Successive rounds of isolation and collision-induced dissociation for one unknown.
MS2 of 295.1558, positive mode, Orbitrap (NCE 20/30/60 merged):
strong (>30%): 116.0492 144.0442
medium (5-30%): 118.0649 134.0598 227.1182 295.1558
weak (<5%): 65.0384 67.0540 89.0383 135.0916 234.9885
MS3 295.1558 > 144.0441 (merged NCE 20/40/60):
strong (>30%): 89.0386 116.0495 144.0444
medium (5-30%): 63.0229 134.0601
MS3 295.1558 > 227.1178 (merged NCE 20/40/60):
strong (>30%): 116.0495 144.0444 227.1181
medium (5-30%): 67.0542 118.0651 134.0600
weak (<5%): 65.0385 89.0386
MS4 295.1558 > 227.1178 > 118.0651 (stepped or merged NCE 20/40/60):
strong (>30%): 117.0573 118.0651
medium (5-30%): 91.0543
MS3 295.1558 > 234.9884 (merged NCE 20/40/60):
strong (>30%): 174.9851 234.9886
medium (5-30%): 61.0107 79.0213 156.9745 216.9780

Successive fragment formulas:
C17H19N4O+ -(C8H13N3)-> C9H6NO+
C17H19N4O+ -(C3H4N2)-> C14H15N2O+ -(C6H7NO)-> C8H8N+
Adduct	[M+H]+
Formula	C17H18N4O
Smiles	O=C(NC1CC(Cn2cccn2)C1)c1cc2ccccn2c1
